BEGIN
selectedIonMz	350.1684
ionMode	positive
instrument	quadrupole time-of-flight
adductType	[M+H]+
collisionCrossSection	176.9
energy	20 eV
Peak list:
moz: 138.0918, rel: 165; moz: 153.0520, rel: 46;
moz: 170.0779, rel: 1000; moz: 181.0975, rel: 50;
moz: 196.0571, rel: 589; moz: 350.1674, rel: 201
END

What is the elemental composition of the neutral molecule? C18H21F2N3O2. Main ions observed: 196.0571 C10H8F2NO+, 170.0779 C9H10F2N+, 138.0918 C8H12NO+. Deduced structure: CC(Cc1c(C)noc1C)NC(=O)N1CCc2c(F)ccc(F)c2C1.
